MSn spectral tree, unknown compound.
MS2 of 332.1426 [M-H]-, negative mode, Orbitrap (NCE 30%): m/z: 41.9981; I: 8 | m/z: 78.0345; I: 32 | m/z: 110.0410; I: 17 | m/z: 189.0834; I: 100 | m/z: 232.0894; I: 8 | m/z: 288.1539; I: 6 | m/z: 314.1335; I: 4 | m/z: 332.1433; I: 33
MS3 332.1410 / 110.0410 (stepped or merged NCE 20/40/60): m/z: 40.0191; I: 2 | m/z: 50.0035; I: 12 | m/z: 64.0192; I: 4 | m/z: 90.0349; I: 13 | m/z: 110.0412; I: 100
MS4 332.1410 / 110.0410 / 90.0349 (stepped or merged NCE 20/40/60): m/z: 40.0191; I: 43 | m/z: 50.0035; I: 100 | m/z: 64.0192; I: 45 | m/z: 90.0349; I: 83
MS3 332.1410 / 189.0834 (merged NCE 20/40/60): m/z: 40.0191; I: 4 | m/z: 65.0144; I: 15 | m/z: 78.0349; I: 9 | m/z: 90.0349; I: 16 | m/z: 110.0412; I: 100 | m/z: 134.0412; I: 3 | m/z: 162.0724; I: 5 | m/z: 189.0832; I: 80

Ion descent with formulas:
C17H19FN3O3-, minus C6H9NO3 gives C11H10FN2-
Question: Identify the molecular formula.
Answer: C17H20FN3O3
Question: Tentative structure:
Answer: CCc1c(C(=O)NCC(C)CC(=O)O)cnn1-c1ccc(F)cc1
